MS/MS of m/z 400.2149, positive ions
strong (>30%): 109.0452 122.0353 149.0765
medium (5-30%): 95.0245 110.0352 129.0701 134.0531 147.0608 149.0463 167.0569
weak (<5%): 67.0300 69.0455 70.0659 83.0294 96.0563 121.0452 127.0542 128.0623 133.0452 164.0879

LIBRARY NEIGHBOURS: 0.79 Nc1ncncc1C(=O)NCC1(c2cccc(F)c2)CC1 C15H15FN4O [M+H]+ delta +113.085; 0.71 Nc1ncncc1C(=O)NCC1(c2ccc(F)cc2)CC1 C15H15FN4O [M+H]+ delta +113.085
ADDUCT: [M+H]+
CANDIDATE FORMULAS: C21H26FN5O2 (+1.4 ppm), C17H34FNO6S (-3.7 ppm), C16H32F2N3O4P (-5.6 ppm); 60 CHNOPSFCl formulas within 10 ppm
FORMULA: C21H26FN5O2
SMILES: O=C(Cn1cc(NC(=O)N2CCCC2c2ccc(F)cc2)cn1)NC1CCCC1
INSTRUMENT: Bruker timsTOF Pro 2
COLLISION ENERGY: 60 eV
CCS: 208.5
